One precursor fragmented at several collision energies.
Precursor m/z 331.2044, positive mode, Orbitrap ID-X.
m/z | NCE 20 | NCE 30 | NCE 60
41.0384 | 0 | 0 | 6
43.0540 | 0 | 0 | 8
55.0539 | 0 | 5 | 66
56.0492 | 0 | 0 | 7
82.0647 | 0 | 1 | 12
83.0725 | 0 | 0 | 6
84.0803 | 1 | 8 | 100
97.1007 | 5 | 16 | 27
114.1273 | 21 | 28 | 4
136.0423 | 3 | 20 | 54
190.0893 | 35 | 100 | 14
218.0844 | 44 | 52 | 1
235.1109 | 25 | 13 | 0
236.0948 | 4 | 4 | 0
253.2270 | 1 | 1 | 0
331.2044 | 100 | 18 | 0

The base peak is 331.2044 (C16H31N2O3S+) when the collision energy is low and 84.0803 (C5H10N+) when it is high.
Precursor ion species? [M+H]+. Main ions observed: 235.1109 C9H19N2O3S+; 218.0844 C9H16NO3S+; 190.0893 C8H16NO2S+; 136.0423 C4H10NO2S+; 114.1273 C7H16N+; 97.1007 C7H13+; 84.0803 C5H10N+; 82.0647 C5H8N+. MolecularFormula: C16H30N2O3S. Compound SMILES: S(=O)(=O)(CCC)N1CCC(C(=O)NC2CCCCC2C)CC1. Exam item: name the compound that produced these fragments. N-(2-methylcyclohexyl)-1-(propylsulfonyl)piperidine-4-carboxamide.
